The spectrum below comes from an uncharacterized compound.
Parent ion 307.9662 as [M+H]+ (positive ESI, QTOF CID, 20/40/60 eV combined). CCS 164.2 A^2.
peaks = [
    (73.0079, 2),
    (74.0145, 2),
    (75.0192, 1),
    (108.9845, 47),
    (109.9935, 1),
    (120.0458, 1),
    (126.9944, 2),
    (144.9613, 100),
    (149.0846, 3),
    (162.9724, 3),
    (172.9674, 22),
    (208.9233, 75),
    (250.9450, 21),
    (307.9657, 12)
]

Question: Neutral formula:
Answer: C9H7Cl2N3O3S
Question: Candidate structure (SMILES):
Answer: Clc1cc(Cl)cc(S(=O)(=O)Nc2nonc2C)c1
